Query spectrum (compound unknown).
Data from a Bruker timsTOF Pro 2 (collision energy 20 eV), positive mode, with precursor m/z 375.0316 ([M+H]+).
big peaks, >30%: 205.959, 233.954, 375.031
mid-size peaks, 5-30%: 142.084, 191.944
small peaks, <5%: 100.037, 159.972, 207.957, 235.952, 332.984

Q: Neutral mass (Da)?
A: 374.0234
Q: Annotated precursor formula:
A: C13H16Cl2F3N2OS+
Q: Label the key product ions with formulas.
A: 233.954 C8H6Cl2NOS+, 205.959 C7H6Cl2NS+, 191.944 C6H4Cl2NS+, 142.084 C5H11F3N+
Q: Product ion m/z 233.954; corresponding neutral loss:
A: C5H10F3N
Q: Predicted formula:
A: C13H15Cl2F3N2OS
Q: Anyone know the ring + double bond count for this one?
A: 5
Q: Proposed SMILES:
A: CC(C)N(CC(F)(F)F)C(=O)CSCc1ncc(Cl)cc1Cl
Q: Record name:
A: 2-{[(3,5-dichloropyridin-2-yl)methyl]sulfanyl}-N-(propan-2-yl)-N-(2,2,2-trifluoroethyl)acetamide
